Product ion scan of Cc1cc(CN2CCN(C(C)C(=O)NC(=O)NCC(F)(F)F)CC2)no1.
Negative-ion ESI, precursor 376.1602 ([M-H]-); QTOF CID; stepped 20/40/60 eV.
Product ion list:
SHORT [up to 5%]: 70.0310 [C3H4NO-] | MEDIUM [5 to 30%]: 261.1168 [C10H15F2N4O2-] 281.1241 [C10H16F3N4O2-] | TALL [over 30%]: 251.1513 [C12H19N4O2-] 82.0304 376.1606 [C15H21F3N5O3-] 156.1144 [C7H14N3O-] 356.1546 [C15H20F2N5O3-]
